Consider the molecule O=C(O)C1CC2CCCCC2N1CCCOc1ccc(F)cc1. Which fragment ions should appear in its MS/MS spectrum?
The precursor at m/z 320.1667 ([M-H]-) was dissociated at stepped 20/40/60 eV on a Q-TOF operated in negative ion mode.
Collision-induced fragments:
{91.019, 52}
{111.025, 999}
{208.134, 250}
{320.168, 131}
